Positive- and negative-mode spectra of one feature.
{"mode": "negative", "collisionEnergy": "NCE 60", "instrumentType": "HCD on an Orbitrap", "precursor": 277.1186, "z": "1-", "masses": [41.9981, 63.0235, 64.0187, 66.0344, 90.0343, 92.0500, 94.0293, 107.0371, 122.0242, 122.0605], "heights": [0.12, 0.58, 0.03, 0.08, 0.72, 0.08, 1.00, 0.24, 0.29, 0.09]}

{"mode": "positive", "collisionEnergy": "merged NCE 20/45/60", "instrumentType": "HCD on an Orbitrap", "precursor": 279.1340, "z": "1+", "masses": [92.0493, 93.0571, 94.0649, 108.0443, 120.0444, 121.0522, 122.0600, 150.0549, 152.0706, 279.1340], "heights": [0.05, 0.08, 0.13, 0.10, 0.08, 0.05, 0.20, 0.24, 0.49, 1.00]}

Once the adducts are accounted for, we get 278.1259 from 277.1186 as [M-H]-, 278.1267 from 279.1340 as [M+H]+.
1. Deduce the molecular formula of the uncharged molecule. C14H18N2O4
2. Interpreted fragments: from the [M-H]- precursor, 122.0242 C6H4NO2-; 107.0371 C6H5NO-; 94.0293 C5H4NO-; 90.0343 C6H4N-; 63.0235 C5H3-
3. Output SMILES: COCc1cncc(C(=O)N2CCCC(C(=O)O)C2)c1
